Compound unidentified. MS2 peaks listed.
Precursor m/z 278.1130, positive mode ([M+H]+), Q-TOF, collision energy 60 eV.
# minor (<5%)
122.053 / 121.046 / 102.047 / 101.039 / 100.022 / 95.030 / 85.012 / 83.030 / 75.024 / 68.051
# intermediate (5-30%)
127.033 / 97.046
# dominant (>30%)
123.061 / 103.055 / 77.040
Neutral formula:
C14H16FN3S
What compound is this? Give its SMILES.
C1(c2nnc(CNCc3ccc(C)c(F)c3)s2)CC1
